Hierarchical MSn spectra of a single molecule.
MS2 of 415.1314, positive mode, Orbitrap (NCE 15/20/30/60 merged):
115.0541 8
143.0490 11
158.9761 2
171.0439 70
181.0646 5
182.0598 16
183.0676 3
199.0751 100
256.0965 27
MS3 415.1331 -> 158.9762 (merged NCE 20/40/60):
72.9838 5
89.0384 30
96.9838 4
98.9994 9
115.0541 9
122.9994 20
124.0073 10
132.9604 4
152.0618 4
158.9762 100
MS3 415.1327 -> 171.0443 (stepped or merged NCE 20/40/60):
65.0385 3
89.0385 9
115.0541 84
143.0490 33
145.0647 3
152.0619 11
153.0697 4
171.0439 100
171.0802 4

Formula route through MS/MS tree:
C21H23N2O5S+ -(C10H16N2O3S)-> C11H7O2+
Adduct: [M+H]+
Formula: C21H22N2O5S
Class: Amino acids, peptides, and analogues
Smiles: c1cccc2ccc(OCC)c(C(=O)NC3C(=O)N4C3SC(C)(C)C4C(=O)O)c12
Name: nafcillin
